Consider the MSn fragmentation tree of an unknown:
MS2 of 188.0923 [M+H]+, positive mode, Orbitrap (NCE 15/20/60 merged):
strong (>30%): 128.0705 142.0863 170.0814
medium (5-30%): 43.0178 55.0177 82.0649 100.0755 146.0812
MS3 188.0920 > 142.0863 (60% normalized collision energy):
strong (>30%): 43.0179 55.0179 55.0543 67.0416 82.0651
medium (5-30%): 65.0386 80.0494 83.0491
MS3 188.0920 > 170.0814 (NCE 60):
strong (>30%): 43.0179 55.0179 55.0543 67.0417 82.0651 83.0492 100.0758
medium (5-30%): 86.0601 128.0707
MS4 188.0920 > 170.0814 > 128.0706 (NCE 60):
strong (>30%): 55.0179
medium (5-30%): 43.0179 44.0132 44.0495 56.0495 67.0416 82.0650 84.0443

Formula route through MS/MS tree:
C8H14NO4+ -(CH2O2)-> C7H12NO2+
C8H14NO4+ -(H2O)-> C8H12NO3+ -(C2H2O)-> C6H10NO2+
Formula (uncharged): C8H13NO4. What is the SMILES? CC(=O)NC(C)C(=O)CCC(=O)O. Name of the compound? Alaremycin 2.
